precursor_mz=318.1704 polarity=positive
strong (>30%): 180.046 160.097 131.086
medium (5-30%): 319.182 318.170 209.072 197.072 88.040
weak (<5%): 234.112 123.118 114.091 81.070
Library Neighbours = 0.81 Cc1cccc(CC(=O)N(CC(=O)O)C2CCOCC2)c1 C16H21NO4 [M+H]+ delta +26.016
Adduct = [M+H]+
Neutral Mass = 317.1627
Formula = C18H23NO4
Smiles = O=C(O)CN(C(=O)Cc1ccc2c(c1)CCC2)C1CCOCC1
Name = 2-[2-(2,3-dihydro-1H-inden-5-yl)-N-(oxan-4-yl)acetamido]acetic acid
Instrument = Bruker timsTOF Pro 2
Collision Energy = 20 eV
Ccs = 179.2
